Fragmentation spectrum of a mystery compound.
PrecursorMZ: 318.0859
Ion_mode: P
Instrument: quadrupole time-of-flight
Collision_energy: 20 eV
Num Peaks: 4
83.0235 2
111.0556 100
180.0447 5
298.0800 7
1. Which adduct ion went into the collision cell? [M+H]+
2. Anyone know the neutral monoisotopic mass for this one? 317.0787
3. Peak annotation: 298.0800 C13H11F3N3O2+, 111.0556 C5H7N2O+
4. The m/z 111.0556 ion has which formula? C5H7N2O+
5. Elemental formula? C13H11F4N3O2
6. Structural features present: amide, nitrile, benzene ring, trifluoromethyl, aryl fluoride
7. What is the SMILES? CN(CCC#N)C(=O)C(=O)Nc1cc(C(F)(F)F)ccc1F
